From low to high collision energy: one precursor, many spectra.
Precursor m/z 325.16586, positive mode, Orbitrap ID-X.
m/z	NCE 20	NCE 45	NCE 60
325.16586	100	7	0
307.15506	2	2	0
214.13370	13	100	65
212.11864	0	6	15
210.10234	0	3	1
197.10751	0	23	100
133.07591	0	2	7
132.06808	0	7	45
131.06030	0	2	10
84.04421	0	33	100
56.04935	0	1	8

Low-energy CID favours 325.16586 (C18H21N4O2+), whereas high-energy CID favours 197.10751 (C13H13N2+).
ADDUCT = [M+H]+
FRAGMENTS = 214.13370 C13H16N3+; 212.11864 C13H14N3+; 197.10751 C13H13N2+; 132.06808 C8H8N2+; 84.04421 C4H6NO+
FORMULA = C18H20N4O2
SMILES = C(=O)(C1CCC(=O)N1)N1CCC(c2ccc3cccnc3n2)CC1
